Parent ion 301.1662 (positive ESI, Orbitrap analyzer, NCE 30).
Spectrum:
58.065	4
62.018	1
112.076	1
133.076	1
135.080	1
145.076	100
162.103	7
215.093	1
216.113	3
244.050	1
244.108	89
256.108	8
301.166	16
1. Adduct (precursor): [M+H]+
2. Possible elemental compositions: C16H20N4O2 (+1.0 ppm), C13H21FN4O3 (-2.8 ppm), C8H24N6O4S (+3.2 ppm); 12 CHNOPSFCl formulas within 5 ppm
3. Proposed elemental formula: C16H20N4O2
4. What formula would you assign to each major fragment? 256.108 C14H14N3O2+; 244.108 C13H14N3O2+; 162.103 C9H12N3+; 145.076 C9H9N2+; 58.065 C3H8N+
5. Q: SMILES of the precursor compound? CCN1CC(C(=O)NCc2nc3ccccc3n2C)CC1=O
6. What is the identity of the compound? 1-ethyl-N-[(1-methyl-1H-1,3-benzodiazol-2-yl)methyl]-5-oxopyrrolidine-3-carboxamide
